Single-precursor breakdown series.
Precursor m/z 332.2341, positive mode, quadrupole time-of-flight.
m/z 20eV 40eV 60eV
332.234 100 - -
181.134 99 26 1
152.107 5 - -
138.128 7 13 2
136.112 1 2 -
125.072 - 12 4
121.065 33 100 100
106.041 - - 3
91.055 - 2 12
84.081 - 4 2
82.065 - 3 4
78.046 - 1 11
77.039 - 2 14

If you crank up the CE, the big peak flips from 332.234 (C19H30N3O2+) to 121.065 (C8H9O+).
adduct: [M+H]+
fragments: 181.134 C10H17N2O+; 138.128 C9H16N+; 125.072 C6H9N2O+; 121.065 C8H9O+; 91.055 C7H7+; 78.046 C6H6+; 77.039 C6H5+
formula: C19H29N3O2
smiles: C=C(C)CN1CCC(NC(=O)N(C)Cc2ccc(OC)cc2)CC1
